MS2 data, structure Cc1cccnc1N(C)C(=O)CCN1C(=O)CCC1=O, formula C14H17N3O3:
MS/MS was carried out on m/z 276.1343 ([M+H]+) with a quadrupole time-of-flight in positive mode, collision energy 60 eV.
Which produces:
Ion m/z | intensity
123.092 | 86
121.077 | 15
108.069 | 67
92.050 | 100
84.045 | 12
80.051 | 12
68.051 | 10
65.040 | 8
CCS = 157.8
